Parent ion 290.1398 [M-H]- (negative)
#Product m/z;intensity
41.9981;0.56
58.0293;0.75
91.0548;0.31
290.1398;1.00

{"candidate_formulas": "C16H21NO4 (+0.1 ppm), C14H23F2NOS (+0.8 ppm), C17H17N5 (-4.5 ppm), C11H21F4NO3 (+4.5 ppm); 10 CHNOPSFCl formulas within 5 ppm", "formula": "C16H21NO4", "fragments": "91.0548 C7H7-; 58.0293 C2H4NO-; 41.9981 CNO-", "diagnostic_ions": "41.9981 = cyanate", "smiles": "O=C(CC1CCCCO1)NCCc1cccc(C(=O)O)c1", "instrument": "Orbitrap ID-X", "collision_energy": "NCE 30%"}
